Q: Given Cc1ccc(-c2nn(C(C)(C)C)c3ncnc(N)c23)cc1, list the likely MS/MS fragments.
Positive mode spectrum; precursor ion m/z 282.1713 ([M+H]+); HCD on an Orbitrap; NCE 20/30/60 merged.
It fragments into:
{"mz": [226.1087,282.1714,209.0821,199.0976,154.0648,182.0713,184.0869,157.0758,155.0601], "intensity": [1.00,0.19,0.13,0.06,0.05,0.05,0.03,0.03,0.02]}
